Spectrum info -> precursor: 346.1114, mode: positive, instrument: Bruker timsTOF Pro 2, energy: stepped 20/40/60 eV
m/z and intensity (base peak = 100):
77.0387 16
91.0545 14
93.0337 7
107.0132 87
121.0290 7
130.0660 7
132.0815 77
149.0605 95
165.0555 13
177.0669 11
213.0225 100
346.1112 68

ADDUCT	[M+H]+
FORMULA	C18H19NO4S
FRAGMENTS	213.0225 C9H9O4S+; 149.0605 C9H9O2+; 132.0815 C9H10N+; 130.0660 C9H8N+; 121.0290 C7H5O2+; 107.0132 C6H3O2+; 91.0545 C7H7+; 77.0387 C6H5+
DIAGNOSTIC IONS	91.0545 = benzyl/tropylium; 77.0387 = phenyl
GROUPS	sulfonamide; benzene ring
SMILES	O=S(=O)(c1ccc2c(c1)OCCCO2)N1CCc2ccccc2C1
